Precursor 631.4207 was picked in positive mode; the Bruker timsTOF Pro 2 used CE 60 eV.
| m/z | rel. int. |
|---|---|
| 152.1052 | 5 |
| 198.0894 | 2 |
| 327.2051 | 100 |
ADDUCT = [2M+Na]+
FORMULA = C18H28N2O2
FRAGMENTS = 327.2051 C18H28N2NaO2+; 152.1052 C7H15NNaO+
SMILES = Cc1cc(C)c(CNC(=O)N2CCC(C)(CO)CC2)c(C)c1
NAME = 4-(hydroxymethyl)-4-methyl-N-[(2,4,6-trimethylphenyl)methyl]piperidine-1-carboxamide
